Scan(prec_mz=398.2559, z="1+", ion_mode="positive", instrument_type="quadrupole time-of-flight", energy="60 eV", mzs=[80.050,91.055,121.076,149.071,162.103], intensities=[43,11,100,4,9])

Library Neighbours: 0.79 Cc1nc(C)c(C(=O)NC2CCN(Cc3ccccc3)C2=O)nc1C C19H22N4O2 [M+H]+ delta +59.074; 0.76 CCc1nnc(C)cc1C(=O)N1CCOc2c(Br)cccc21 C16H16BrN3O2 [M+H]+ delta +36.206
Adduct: [M+H]+
Formula: C22H31N5O2
Diagnostic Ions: 91.055 = benzyl/tropylium
Smiles: CNC(=O)CN(CC(C)N(C)Cc1ccccc1)C(=O)c1nc(C)c(C)nc1C
